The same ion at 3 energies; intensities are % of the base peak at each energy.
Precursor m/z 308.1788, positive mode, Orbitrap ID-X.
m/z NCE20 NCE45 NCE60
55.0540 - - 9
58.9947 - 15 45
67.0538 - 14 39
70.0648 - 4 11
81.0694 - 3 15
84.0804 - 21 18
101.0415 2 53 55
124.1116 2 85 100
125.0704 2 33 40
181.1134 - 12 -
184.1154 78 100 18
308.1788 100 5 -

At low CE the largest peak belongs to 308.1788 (C16H26N3OS+); by high CE, 124.1116 (C8H14N+) is largest.
Q: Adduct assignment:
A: [M+H]+
Q: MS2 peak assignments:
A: 184.1154 C10H18NS+; 125.0704 C6H9N2O+; 124.1116 C8H14N+; 101.0415 C5H9S+; 84.0804 C5H10N+; 81.0694 C6H9+; 70.0648 C4H8N+; 67.0538 C5H7+
Q: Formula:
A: C16H25N3OS
Q: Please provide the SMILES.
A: CCc1cnc(OC2CCN(C3CCSCC3)CC2)nc1
